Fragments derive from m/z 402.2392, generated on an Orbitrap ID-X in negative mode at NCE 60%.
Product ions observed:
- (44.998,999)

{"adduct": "[M+HCOO]-", "formula": "C21H31N3O2", "groups": "amide, pyridine", "smiles": "O=C(CC1CCCCC1)NC1CCC(C(=O)NCc2ccccn2)CC1"}
